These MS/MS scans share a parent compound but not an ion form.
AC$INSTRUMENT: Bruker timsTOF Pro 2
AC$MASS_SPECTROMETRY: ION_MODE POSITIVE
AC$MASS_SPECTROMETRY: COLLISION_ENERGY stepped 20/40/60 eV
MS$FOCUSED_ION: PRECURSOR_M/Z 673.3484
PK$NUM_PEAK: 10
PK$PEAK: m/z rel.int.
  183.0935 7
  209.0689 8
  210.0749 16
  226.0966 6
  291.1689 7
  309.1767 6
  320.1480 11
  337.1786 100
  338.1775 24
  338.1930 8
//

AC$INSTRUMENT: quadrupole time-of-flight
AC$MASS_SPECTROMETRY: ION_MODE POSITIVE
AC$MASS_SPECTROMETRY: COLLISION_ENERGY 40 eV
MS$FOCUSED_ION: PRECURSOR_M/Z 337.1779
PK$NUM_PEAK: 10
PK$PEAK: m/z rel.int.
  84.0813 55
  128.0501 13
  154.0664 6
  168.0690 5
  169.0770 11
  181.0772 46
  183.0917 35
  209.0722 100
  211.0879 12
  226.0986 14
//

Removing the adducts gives 336.1706 from 673.3484 as [2M+H]+, 336.1706 from 337.1779 as [M+H]+.
1. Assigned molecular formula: C18H20N6O
2. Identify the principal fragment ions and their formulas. from the [M+H]+ precursor, 128.0501 C9H6N+; 84.0813 C5H10N+
3. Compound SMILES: Cc1c(C(=O)N2CCCC2CN)nnn1-c1cccc2ncccc12
